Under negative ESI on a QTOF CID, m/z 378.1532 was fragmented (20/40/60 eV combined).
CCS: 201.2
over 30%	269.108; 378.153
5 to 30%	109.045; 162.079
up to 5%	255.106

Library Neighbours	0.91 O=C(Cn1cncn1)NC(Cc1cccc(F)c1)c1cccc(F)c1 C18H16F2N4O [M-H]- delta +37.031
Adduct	[M-H]-
Formula	C21H19F2N5
Fragments	255.106 C14H12FN4-; 162.079 C7H8N5-; 109.045 C7H6F-
Groups	benzene ring; pyrazole; pyrimidine; aryl fluoride
Smiles	Cc1nc(NC(Cc2cccc(F)c2)c2cccc(F)c2)c2cnn(C)c2n1
